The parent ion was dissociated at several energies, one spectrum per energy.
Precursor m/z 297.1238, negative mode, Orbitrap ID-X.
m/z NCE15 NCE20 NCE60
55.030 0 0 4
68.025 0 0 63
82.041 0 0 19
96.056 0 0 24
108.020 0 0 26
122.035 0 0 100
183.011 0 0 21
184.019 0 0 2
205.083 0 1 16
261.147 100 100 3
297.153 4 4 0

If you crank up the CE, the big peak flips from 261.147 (C12H17N6O-) to 122.035 (C5H4N3O-).
ADDUCT: [M+Cl]-
FRAGMENTS: 261.147 C12H17N6O-, 205.083 C8H9N6O-, 122.035 C5H4N3O-, 108.020 C4H2N3O-, 96.056 C4H6N3-, 82.041 C3H4N3-, 68.025 C2H2N3-
FORMULA: C12H18N6O
SMILES: CC(C)(C)n1nc(C)cc1NC(=O)Cn1cncn1
